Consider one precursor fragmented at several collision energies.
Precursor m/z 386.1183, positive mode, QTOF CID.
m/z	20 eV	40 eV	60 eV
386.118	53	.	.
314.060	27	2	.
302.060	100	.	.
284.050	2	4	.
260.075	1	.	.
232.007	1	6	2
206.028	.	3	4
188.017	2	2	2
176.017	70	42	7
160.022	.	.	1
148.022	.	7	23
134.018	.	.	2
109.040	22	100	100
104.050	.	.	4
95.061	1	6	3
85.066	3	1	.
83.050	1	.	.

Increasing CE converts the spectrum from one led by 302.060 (C14H12N3O3S+) to one led by 109.040 (C5H5N2O+).
Adduct: [M+H]+
Fragments: 314.060 C15H12N3O3S+, 302.060 C14H12N3O3S+, 176.017 C9H6NOS+, 148.022 C8H6NS+, 109.040 C5H5N2O+
Formula: C19H19N3O4S
Smiles: Cc1cc(C(=O)Nc2ccc3sc(C(=O)O)cc3c2)n(C2CCOCC2)n1
Name: 5-[3-methyl-1-(oxan-4-yl)-1H-pyrazole-5-amido]-1-benzothiophene-2-carboxylic acid
